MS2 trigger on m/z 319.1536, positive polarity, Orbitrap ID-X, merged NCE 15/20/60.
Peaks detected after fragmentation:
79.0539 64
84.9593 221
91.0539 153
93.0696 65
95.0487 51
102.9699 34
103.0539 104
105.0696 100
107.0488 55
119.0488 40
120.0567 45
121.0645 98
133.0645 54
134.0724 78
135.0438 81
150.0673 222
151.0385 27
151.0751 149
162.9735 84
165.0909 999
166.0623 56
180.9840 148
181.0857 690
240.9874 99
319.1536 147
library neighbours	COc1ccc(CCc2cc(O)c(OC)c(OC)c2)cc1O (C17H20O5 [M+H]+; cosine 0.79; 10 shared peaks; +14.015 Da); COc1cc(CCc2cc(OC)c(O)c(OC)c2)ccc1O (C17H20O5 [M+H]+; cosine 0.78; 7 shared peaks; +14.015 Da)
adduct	[M+H]+
formula	C18H22O5
class	Phenylpropanoids and polyketides / Stilbenes
np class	Shikimates and Phenylpropanoids / Stilbenoids
smiles	COc1ccc(CCc2cc(OC)c(O)c(OC)c2)cc1OC
name	Chrysotoxine
reported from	Dendrobium nobile, Dendrobium chryseum, Dendrobium chrysanthum and others
